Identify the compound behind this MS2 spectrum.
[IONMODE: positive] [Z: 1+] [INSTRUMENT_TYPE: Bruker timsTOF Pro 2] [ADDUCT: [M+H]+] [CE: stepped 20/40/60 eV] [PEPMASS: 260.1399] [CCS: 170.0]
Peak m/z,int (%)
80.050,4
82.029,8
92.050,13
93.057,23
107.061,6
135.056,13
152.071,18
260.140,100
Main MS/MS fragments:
152.071 C8H10NO2+, 135.056 C7H7N2O+, 93.057 C6H7N+, 92.050 C6H6N+, 82.029 C4H4NO+
Which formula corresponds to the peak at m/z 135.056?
C7H7N2O+
Which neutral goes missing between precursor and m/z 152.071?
C6H8N2
What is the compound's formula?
C14H17N3O2
Tentative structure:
Cc1noc(C(C)C)c1C(=O)NCc1cccnc1
